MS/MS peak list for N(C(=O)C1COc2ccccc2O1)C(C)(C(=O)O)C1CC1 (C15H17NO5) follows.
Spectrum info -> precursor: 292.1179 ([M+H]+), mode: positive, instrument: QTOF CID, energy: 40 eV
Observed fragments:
(77.040,0.033)(C6H5+)  (79.055,0.038)(C6H7+)  (84.082,0.146)(C5H10N+)  (85.067,0.035)(C5H9O+)  (95.050,0.109)(C6H7O+)  (107.050,0.178)(C7H7O+)  (109.029,0.020)(C6H5O2+)  (112.077,0.064)(C6H10NO+)  (113.061,0.078)(C6H9O2+)  (135.045,1.000)(C8H7O2+)
Collision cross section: 159.2
